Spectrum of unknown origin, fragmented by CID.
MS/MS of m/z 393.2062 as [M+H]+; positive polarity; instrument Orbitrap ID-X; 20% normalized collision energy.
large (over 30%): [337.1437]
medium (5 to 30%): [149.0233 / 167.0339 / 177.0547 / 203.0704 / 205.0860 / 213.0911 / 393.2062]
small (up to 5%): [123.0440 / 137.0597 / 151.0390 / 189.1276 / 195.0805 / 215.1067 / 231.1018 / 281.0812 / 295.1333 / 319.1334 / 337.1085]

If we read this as [M+H]+, the neutral should be 393.2062 - 1.0073 = 392.1989 Da.
42 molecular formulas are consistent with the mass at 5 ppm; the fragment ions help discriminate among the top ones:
C16H30FN4O4P +0.1 ppm, 66%
C25H28O4 +0.4 ppm, 99%
C23H30F2OS +1.0 ppm, 91%
C13H28F4N6OS +2.0 ppm, 80%
C19H34Cl2N2O2 -2.1 ppm, 66%
The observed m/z 213.0911 matches C14H13O2+, which is contained in C25H28O4 and absent from C23H30F2OS.
Looks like C25H28O4 is the answer: fragments fit, +0.4 ppm, RDBE 12.
Explaining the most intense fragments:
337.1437 C21H21O4+, loss of butene (C4H8)
213.0911 C14H13O2+, loss of C11H16O2
205.0860 C12H13O3+, loss of C13H16O
203.0704 C12H11O3+, loss of C13H18O
195.0805 C14H11O+, loss of C11H18O3
177.0547 C10H9O3+, loss of C15H20O
151.0390 C8H7O3+, loss of C17H22O
149.0233 C8H5O3+, loss of C17H24O
Bond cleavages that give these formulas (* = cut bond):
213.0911 *c1ccc2c(c1CC=C(C)C)OC(*)CC2=O
205.0860 *Oc1c(C(*)=O)ccc(O)c1CC=C(C)C
203.0704 *Oc1c(C(*)=O)ccc(O)c1CC=C(C)C
177.0547 *Cc1c(O)ccc2c1OC(*)CC2=O
Thus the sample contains Glabrol (C25H28O4), drawn as CC(C)=CCc1cc(C2CC(=O)c3ccc(O)c(CC=C(C)C)c3O2)ccc1O.
Which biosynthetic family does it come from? Shikimates and Phenylpropanoids / Flavonoids
